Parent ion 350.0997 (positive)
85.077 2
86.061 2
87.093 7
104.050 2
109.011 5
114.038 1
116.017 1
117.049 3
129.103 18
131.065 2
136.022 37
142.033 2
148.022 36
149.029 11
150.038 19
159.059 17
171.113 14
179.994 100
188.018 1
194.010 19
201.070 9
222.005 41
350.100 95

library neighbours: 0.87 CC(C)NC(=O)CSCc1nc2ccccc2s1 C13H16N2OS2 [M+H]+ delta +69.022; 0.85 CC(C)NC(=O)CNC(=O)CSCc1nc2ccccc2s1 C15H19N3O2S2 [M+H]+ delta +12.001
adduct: [M+H]+
neutral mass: 349.0919
formula: C16H19N3O2S2
fragments: 222.005 C10H8NOS2+, 179.994 C8H6NS2+, 136.022 C7H6NS+
groups: amide, thioether, benzene ring, piperazine, thiazole
smiles: CC(=O)N1CCN(C(=O)CSCc2nc3ccccc3s2)CC1
instrument: Bruker timsTOF Pro 2
collision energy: 20/40/60 eV combined
ccs: 175.1
